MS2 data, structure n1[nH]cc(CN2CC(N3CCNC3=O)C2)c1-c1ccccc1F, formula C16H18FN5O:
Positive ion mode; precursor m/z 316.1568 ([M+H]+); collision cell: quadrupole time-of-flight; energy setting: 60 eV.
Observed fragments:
148.0568 100
158.0399 56 C10H5FN+
175.0670 54 C10H8FN2+
128.0499 43 C9H6N+
101.0399 41
146.0418 32 C9H5FN+
121.0456 27
135.0485 17
113.0703 16 C5H9N2O+
134.0424 14
122.0388 14
77.0393 12
CCS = 172.3
